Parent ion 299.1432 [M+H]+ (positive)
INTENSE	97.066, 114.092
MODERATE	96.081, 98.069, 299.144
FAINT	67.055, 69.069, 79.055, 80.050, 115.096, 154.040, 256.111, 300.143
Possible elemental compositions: C14H19F5O (+1.1 ppm), C12H16F2N6O (+1.9 ppm), C14H22N2O3S (+2.7 ppm), C9H23ClN6OS (+5.6 ppm); 30 CHNOPSFCl formulas within 10 ppm. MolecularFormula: C14H22N2O3S. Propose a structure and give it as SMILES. CCc1ccccc1S(=O)(=O)NC1(CN)CCOCC1. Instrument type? Bruker timsTOF Pro 2. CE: 20 eV. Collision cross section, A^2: 170.5.
